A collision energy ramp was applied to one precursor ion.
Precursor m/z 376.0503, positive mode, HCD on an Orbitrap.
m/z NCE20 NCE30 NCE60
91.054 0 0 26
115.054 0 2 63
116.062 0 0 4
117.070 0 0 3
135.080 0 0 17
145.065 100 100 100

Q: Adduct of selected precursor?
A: [M+H]+
Q: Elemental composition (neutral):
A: C19H15Cl2NO3
Q: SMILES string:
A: O=C(CC1(O)C(=O)Nc2c(Cl)ccc(Cl)c21)c1ccc(C2CC2)cc1
